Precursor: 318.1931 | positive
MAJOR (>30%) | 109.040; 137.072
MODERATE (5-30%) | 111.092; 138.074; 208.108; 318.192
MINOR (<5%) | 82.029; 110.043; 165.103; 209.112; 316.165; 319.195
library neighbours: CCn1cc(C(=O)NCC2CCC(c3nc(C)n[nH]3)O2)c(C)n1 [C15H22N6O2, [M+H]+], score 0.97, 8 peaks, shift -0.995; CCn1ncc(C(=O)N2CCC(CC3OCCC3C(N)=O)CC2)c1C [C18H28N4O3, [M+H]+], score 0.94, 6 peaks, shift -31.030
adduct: [M+H]+
candidate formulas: C16H23N5O2 (+2.0 ppm), C15H27NO6 (+6.3 ppm), C11H21F2N9 (-9.4 ppm); 15 CHNOPSFCl formulas within 10 ppm
formula: C16H23N5O2
fragments: 208.108 C10H14N3O2+, 137.072 C7H9N2O+, 111.092 C6H11N2+, 109.040 C5H5N2O+
smiles: CCn1ncc(C(=O)NC2CCC(Cc3nnc(C)o3)C2)c1C
instrument: Bruker timsTOF Pro 2
collision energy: 20/40/60 eV combined
ccs: 176.6
